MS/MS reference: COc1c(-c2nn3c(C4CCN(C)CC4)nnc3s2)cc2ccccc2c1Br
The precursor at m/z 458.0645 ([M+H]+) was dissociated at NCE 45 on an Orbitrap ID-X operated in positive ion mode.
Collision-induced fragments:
tall (>30%): [96.0804]
medium (5-30%): [458.0645 110.0960 443.0410 123.0912 97.0882 196.0775 169.0791 125.1069 372.9757]
short (<5%): [94.0647 70.0648 71.0726 126.0368 274.9815 95.0726]
